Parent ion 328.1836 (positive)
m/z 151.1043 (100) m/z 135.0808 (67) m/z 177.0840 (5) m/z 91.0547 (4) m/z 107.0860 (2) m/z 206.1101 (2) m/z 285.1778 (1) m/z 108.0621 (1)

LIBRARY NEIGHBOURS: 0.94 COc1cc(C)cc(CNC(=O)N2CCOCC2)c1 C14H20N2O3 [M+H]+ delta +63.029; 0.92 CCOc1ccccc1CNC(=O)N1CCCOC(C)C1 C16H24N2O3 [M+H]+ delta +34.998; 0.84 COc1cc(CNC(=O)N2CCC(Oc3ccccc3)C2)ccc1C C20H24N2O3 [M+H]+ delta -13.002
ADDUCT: [M+H]+
CANDIDATE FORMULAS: C16H23F2N3O2 (+1.5 ppm), C16H26FN3OS (-5.3 ppm), C9H26N7O4P (-6.3 ppm), C15H25N3O5 (-9.5 ppm), C11H21F4N7 (-9.6 ppm); 29 CHNOPSFCl formulas within 10 ppm
FORMULA: C16H23F2N3O2
FRAGMENTS: 177.0840 C7H11F2N2O+, 151.1043 C6H13F2N2+, 135.0808 C9H11O+
DIAGNOSTIC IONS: 91.0547 = benzyl/tropylium
GROUPS: tertiary amine; urea; benzene ring; piperazine
SMILES: CCOc1ccccc1CNC(=O)N1CCN(CC(F)F)CC1
INSTRUMENT: Bruker timsTOF Pro 2
COLLISION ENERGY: 20 eV
CCS: 177.0
